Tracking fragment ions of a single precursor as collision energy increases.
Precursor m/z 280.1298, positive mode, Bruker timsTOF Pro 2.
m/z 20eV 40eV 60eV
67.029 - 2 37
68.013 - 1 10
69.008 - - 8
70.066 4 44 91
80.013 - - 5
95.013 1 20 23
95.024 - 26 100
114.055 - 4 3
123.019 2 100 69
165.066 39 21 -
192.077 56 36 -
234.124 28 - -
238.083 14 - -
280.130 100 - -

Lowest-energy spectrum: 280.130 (C13H18N3O4+) on top. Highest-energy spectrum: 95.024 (C4H3N2O+) on top.
adduct: [M+H]+
fragments: 238.083 C10H12N3O4+, 234.124 C12H16N3O2+, 192.077 C9H10N3O2+, 165.066 C8H9N2O2+, 123.019 C5H3N2O2+, 95.024 C4H3N2O+, 95.013 C5H3O2+, 70.066 C4H8N+
formula: C13H17N3O4
smiles: CCCn1nc(C(=O)N2CCCC2C(=O)O)ccc1=O
name: 1-(6-oxo-1-propyl-1,6-dihydropyridazine-3-carbonyl)pyrrolidine-2-carboxylic acid
